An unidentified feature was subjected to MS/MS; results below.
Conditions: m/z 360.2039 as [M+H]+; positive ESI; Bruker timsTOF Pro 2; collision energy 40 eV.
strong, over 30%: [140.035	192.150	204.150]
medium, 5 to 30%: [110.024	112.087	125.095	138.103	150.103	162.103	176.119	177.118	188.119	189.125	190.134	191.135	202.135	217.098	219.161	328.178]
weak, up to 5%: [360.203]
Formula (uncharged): C18H25N5O3. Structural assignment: c1oc(COC)nc1C(=O)N1CC(c2nc(C(C)C)n[nH]2)C(C2CC2)C1.
